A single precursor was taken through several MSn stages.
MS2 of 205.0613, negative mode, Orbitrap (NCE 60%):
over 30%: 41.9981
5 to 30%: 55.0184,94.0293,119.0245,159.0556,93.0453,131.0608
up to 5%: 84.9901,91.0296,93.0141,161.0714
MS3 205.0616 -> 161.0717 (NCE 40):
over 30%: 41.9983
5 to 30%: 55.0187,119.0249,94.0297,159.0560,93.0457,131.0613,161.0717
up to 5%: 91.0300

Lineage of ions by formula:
C10H9N2O3- -(CO2)-> C9H9N2O-
{"adduct": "[M-H]-", "formula": "C10H10N2O3", "smiles": "CC1(C(=O)O)CC(=O)N=C2C=CC=CN21"}
